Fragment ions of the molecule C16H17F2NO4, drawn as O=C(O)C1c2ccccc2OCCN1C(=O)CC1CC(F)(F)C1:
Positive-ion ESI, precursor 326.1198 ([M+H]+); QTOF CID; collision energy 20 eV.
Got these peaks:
m/z (Th), Intensity (%), ion
133.0464, 3, C6H7F2O+
148.0763, 69, 
176.0890, 14, C8H12F2NO+
194.0821, 100, 
280.1157, 54, C15H16F2NO2+
306.1146, 3, C16H17FNO4+
326.1204, 3, C16H18F2NO4+
CCS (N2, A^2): 169.6
